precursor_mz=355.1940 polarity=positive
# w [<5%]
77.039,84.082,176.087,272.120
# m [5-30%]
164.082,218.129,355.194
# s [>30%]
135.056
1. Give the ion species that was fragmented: [M+H]+
2. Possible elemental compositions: C11H26N6O7 (+1.2 ppm), C12H30N6O2S2 (-1.2 ppm), C20H23FN4O (+3.2 ppm), C15H30O9 (-6.4 ppm), C13H20F2N10 (+7.6 ppm); 44 CHNOPSFCl formulas within 10 ppm
3. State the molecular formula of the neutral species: C20H23FN4O
4. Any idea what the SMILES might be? O=C(c1n[nH]c2c1CCC2)N1CCC(N2CCc3cc(F)ccc32)CC1
5. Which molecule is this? 1-(1-{1H,4H,5H,6H-cyclopenta[c]pyrazole-3-carbonyl}piperidin-4-yl)-5-fluoro-2,3-dihydro-1H-indole
6. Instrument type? Bruker timsTOF Pro 2
7. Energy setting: 20/40/60 eV combined
8. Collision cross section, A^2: 184.4
